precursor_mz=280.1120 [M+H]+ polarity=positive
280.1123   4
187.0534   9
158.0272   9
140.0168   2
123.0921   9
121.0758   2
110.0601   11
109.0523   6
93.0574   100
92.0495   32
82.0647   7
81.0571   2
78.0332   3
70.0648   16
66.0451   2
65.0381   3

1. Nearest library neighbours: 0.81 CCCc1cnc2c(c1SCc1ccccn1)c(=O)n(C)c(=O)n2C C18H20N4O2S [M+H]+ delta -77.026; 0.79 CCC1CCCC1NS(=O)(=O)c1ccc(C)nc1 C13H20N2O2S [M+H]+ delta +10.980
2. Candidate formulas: C13H14F5N (+0.3 ppm), C10H18FN3O3S (-2.0 ppm), C13H17N3O2S (+2.1 ppm), C10H15F6NO (-3.8 ppm), C12H22ClNO2S (-4.5 ppm); 23 CHNOPSFCl formulas within 10 ppm
3. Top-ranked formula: C13H17N3O2S
4. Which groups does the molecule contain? nitrile; sulfonamide; pyridine
5. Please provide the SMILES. Cc1ccc(S(=O)(=O)N(C)C2CCCC2C#N)cn1
6. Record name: N-(2-cyanocyclopentyl)-N,6-dimethylpyridine-3-sulfonamide
7. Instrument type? Bruker timsTOF Pro 2
8. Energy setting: 40 eV
9. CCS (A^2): 160.0
